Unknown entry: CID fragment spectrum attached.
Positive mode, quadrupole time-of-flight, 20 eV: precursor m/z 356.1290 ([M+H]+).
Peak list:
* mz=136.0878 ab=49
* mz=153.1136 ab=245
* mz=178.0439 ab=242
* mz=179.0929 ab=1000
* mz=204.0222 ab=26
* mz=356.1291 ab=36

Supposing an [M+H]+ ion, M works out to 356.1290 - 1.0073 = 355.1217 Da.
Formula: C16H17N7OS, +0.5 ppm, RDBE 12 (one of 79 candidates at 10 ppm).
Proposed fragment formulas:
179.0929 C8H11N4O+, loss of C8H7N3S
178.0439 C8H8N3S+, loss of C8H10N4O
153.1136 C7H13N4+, loss of C9H5N3OS
136.0878 C7H10N3+, loss of C9H8N4OS
Fragment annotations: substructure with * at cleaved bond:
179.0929 *C(=O)NCc1nnc(C2CC2)n1C
178.0439 *Nc1nc(-c2cccnc2)cs1
153.1136 *NCc1nnc(C2CC2)n1C
136.0878 *Cc1nnc(C2CC2)n1C
The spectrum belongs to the C16H17N7OS compound c1(CNC(=O)Nc2nc(-c3cccnc3)cs2)nnc(C2CC2)n1C.
